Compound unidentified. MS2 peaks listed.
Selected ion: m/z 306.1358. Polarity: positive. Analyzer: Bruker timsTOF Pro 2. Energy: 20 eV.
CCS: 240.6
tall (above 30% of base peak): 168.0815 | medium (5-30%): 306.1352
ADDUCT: [M+H]+
FORMULA: C17H15N5O
SMILES: Nc1nccnc1C(=O)NC(c1ccccc1)c1cccnc1
